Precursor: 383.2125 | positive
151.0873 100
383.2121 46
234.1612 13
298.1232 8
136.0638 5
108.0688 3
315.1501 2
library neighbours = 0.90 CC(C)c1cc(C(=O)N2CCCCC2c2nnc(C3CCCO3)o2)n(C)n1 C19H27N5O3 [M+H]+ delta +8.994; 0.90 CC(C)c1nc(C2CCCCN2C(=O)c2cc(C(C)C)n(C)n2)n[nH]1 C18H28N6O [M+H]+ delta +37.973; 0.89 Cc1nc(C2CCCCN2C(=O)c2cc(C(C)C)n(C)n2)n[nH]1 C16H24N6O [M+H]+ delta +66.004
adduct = [M+H]+
formula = C18H30N4O3S
smiles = CC(C)c1cc(C(=O)N2CCCC(S(=O)(=O)NC3CCCC3)C2)nn1C
name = N-cyclopentyl-1-[1-methyl-5-(propan-2-yl)-1H-pyrazole-3-carbonyl]piperidine-3-sulfonamide
instrument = Bruker timsTOF Pro 2
collision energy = stepped 20/40/60 eV
ccs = 193.2
